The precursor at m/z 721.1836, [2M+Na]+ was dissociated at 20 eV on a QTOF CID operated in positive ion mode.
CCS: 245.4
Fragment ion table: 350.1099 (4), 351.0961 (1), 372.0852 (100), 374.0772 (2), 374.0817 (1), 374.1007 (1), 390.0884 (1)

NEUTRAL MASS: 349.0959
FORMULA: C15H18F3NO3S
FRAGMENTS: 372.0852 C15H18F3NNaO3S+
